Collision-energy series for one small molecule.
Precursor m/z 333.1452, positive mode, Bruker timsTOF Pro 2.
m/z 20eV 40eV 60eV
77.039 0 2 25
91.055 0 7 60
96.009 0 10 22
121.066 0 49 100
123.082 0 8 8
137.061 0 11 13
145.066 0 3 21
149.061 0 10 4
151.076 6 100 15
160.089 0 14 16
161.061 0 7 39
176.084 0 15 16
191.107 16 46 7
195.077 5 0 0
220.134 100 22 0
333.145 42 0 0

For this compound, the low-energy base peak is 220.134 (C13H18NO2+) and the high-energy base peak is 121.066 (C8H9O+).
1. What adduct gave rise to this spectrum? [M+H]+
2. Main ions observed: 220.134 C13H18NO2+, 191.107 C12H15O2+, 176.084 C11H12O2+, 161.061 C10H9O2+, 160.089 C11H12O+, 151.076 C9H11O2+, 149.061 C9H9O2+, 145.066 C10H9O+
3. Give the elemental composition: C17H20N2O5
4. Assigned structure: COc1ccc(OC)c(C2CCCN2Cc2nc(C(=O)O)co2)c1
